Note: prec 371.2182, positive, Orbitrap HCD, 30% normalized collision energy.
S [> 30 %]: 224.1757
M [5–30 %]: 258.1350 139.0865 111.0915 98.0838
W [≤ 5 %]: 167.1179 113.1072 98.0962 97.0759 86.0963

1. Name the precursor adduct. [M+H]+
2. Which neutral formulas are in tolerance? C14H27ClN10 (+0.1 ppm), C19H34N2OS2 (-0.9 ppm), C19H26N6O2 (-2.2 ppm); 28 CHNOPSFCl formulas within 5 ppm
3. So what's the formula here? C19H26N6O2
4. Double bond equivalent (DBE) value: 10
5. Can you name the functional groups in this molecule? amide; tertiary amine; pyridine; piperidine; piperazine
6. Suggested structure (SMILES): O=C(CN1CCN(Cc2nc(-c3ccccn3)no2)CC1)N1CCCCC1
